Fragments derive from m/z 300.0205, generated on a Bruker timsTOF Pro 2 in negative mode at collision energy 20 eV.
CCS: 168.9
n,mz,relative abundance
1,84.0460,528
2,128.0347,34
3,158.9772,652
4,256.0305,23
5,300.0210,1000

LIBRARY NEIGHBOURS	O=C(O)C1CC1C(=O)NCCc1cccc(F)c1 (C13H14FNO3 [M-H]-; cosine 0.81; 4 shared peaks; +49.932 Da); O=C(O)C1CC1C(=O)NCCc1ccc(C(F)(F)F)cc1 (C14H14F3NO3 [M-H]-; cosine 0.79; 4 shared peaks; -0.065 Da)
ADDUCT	[M-H]-
FORMULA	C13H13Cl2NO3
FRAGMENTS	158.9772 C7H5Cl2-, 128.0347 C5H6NO3-, 84.0460 C4H6NO-
RDBE	7
GROUPS	carboxylic acid, amide, benzene ring, aryl chloride
SMILES	Clc1ccc(CCNC(=O)C2(C(=O)O)CC2)c(Cl)c1
